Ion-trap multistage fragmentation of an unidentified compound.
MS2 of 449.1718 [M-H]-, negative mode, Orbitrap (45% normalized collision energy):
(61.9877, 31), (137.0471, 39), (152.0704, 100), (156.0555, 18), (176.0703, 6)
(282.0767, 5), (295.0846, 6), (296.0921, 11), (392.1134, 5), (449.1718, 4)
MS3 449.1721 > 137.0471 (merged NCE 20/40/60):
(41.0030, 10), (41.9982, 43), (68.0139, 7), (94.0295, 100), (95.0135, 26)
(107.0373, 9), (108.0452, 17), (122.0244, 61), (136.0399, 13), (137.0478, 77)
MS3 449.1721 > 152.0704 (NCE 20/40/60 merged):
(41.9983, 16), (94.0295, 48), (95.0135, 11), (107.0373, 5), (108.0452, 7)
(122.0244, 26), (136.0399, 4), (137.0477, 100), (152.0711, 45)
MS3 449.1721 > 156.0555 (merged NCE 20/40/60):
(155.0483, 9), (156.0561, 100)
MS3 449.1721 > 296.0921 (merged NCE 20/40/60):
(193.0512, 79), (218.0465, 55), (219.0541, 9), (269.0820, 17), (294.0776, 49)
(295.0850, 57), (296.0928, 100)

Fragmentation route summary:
C26H21N6O2- -(C8H11NO2)-> C18H10N5-
Formula	C26H22N6O2
Smiles	COc1cc(OC)cc(-n2c(N)c(-c3nc4ccccc4n3C)c3nc4ccccc4nc32)c1
